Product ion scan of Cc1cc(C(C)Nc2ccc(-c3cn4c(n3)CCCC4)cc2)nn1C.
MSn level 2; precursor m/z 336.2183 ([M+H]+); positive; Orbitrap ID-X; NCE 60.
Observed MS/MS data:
MZ           rel_int      label
--------------------------------------
42.034       2            C2H4N+
55.054       2            C4H7+
56.049       2
67.041       3
82.065       6
123.091      100          C7H11N2+
133.076      2
172.087      5            C10H10N3+
173.095      4            C10H11N3+
185.095      3            C11H11N3+
186.115      29           C12H14N2+
198.115      4            C13H14N2+
212.119      8            C13H14N3+
213.127      74           C13H15N3+
214.134      29           C13H16N3+
